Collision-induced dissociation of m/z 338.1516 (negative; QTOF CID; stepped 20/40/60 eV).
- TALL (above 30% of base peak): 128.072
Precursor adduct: [M-H]-
Neutral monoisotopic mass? 339.1583
Which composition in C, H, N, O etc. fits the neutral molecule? C19H21N3O3
List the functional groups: carboxylic acid; urea; benzene ring; pyridine; piperidine
Canonical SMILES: N(Cc1cccc(-c2ccccn2)c1)C(=O)N1CCC(C(=O)O)CC1
Name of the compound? 1-({[3-(pyridin-2-yl)phenyl]methyl}carbamoyl)piperidine-4-carboxylic acid
